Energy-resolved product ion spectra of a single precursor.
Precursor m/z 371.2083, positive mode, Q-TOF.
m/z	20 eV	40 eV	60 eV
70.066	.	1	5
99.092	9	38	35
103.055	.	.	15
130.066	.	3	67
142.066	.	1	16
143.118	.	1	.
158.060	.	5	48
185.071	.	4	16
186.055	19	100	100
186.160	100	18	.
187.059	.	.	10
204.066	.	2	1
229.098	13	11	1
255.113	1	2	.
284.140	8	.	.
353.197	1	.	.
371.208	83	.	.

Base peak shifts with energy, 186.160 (C9H20N3O+) first, then 186.055 (C11H8NO2+) at the top of the ramp.
- Give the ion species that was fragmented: [M+H]+
- Proposed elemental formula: C20H26N4O3
- Which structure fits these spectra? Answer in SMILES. c12cccc(C)c1ncc(C(=O)N1CCN(CC(=O)NC(C)C)CC1)c2O
